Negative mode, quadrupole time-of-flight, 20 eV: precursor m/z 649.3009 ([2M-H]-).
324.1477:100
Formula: C17H19N5O2
